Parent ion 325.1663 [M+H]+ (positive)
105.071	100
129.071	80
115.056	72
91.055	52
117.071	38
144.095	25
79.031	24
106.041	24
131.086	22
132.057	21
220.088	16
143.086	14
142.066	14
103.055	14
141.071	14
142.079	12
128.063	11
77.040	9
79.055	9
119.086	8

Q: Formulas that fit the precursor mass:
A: C18H20N4O2 (+1.2 ppm), C15H24ClF3N2 (+3.1 ppm), C13H21ClN8 (+3.9 ppm), C13H20F4N4O (+5.2 ppm), C14H26ClFN2O3 (-7.9 ppm); 34 CHNOPSFCl formulas within 10 ppm
Q: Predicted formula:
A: C18H20N4O2
Q: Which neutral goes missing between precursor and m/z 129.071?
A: C8H12N4O2
Q: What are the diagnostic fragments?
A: 91.055 = benzyl/tropylium
Q: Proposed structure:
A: Cc1ccccc1C1CC(C)N(C(=O)c2nccnc2C(N)=O)C1
Q: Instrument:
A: Bruker timsTOF Pro 2
Q: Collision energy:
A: 60 eV
Q: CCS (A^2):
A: 179.1
